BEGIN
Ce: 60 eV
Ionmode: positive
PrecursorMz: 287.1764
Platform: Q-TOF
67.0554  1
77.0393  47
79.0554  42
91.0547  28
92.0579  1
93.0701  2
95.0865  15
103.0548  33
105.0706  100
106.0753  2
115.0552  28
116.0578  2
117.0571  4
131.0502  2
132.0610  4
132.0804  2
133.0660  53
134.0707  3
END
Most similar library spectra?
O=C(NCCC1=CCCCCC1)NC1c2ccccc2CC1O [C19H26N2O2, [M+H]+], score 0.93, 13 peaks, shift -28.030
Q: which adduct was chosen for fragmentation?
[M+H]+
Neutral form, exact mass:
286.1681
Candidate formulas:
C15H27O3P (-2.3 ppm), C16H27ClO2 (-2.9 ppm), C17H22N2O2 (+3.5 ppm), C12H22F4N2O (+8.0 ppm); 17 CHNOPSFCl formulas within 10 ppm
Anyone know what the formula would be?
C17H22N2O2
What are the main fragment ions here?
133.0660 C9H9O+; 115.0552 C9H7+; 105.0706 C8H9+; 103.0548 C8H7+; 95.0865 C7H11+; 91.0547 C7H7+; 79.0554 C6H7+; 77.0393 C6H5+
Can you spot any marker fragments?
91.0547 = benzyl/tropylium; 77.0393 = phenyl
Deduced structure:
O=C(NCC1CC=CCC1)NC1c2ccccc2CC1O
